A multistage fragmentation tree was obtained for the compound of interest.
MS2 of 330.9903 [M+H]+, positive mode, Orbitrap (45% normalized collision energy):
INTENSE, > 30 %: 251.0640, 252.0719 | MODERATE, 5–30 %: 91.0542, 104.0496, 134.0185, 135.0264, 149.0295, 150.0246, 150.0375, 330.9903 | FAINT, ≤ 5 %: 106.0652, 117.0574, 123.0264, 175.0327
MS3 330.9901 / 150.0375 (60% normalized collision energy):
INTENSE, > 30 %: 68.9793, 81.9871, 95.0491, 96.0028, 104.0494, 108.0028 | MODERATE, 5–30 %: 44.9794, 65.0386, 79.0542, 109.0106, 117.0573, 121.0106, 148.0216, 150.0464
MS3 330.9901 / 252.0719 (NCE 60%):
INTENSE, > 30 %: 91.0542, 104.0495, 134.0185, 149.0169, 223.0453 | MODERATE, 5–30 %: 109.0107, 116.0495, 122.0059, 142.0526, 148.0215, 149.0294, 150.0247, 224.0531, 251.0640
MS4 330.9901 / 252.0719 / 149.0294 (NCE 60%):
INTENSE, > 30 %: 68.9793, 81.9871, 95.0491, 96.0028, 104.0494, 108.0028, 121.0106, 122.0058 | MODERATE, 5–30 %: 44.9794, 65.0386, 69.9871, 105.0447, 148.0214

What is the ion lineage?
C15H12BrN2S+, minus Br gives C15H12N2S+
Question: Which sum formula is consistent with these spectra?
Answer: C15H11BrN2S
Question: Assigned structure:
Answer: Brc1ccc(Nc2nc(-c3ccccc3)cs2)cc1
